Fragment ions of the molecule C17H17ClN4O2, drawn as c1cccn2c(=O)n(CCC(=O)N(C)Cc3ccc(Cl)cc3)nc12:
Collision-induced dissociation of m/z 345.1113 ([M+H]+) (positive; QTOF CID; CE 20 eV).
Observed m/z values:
125.0160 <49>
136.0515 <21>
148.0515 <2>
190.0616 <100>
210.0690 <12>
345.1124 <46>
